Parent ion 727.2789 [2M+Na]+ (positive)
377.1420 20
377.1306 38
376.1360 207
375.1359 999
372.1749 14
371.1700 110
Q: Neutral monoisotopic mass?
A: 352.1457
Q: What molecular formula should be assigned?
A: C17H24N2O4S
Q: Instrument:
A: Bruker timsTOF Pro 2
Q: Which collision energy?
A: 20/40/60 eV combined
Q: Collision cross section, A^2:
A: 268.2
